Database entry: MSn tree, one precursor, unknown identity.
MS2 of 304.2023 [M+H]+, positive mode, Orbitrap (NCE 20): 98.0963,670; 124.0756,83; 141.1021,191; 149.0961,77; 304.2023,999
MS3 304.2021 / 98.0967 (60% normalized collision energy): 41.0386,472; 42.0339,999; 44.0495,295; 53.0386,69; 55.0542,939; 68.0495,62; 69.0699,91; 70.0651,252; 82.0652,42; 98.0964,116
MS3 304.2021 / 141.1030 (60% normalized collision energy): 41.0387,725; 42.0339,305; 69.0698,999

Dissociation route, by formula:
C17H26N3O2+, minus C11H14N2O2 gives C6H12N+
C17H26N3O2+, minus C10H13NO gives C7H13N2O+
{"formula": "C17H25N3O2", "smiles": "CCCOc1ccc(C=NNC(=O)CN2CCCCC2)cc1"}
